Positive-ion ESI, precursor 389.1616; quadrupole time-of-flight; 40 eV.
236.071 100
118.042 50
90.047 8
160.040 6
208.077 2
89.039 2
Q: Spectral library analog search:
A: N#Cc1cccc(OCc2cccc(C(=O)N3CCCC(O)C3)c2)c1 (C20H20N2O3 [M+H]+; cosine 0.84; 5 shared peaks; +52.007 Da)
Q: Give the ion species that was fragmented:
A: [M+H]+
Q: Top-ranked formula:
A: C22H20N4O3
Q: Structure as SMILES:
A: Cc1nnc(C2CCCN2C(=O)c2cccc(COc3cccc(C#N)c3)c2)o1
